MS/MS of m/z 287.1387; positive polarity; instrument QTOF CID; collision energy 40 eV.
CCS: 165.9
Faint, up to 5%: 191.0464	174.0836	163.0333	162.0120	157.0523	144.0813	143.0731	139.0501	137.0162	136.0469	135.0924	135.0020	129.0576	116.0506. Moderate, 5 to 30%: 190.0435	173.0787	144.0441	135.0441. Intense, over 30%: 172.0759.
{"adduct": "[M+H-NH3]+", "fragments": "172.0759 C11H10NO+; 144.0441 C9H6NO+", "formula": "C16H21N3O3", "smiles": "CCn1cc(C(=O)N(CCOC)CC(N)=O)c2ccccc21"}
